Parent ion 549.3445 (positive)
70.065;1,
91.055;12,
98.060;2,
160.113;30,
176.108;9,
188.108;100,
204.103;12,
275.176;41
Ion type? [2M+H]+. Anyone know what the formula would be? C16H22N2O2. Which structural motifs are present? amide, benzene ring, pyrrolidine. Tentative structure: CC(C)C(=O)NCc1ccc(C(=O)N2CCCC2)cc1. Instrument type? Bruker timsTOF Pro 2. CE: 60 eV. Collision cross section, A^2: 228.8.
